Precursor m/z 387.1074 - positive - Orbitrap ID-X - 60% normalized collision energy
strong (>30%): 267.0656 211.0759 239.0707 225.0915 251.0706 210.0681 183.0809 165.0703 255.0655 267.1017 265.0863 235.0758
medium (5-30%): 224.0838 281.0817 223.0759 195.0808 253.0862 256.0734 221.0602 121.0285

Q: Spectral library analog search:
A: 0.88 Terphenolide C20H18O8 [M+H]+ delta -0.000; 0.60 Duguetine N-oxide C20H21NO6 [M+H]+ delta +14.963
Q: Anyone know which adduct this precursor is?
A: [M+H]+
Q: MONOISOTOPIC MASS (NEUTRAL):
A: 386.1002
Q: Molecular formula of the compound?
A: C20H18O8
Q: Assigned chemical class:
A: Benzene and substituted derivatives / Biphenyls and derivatives
Q: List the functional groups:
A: lactone, ketone, phenol, methoxy, benzene ring
Q: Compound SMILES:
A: O(C)c1c(C2=CC(=O)CC(OC)C(=O)O2)cc(O)c(-c2ccc(O)cc2)c1O
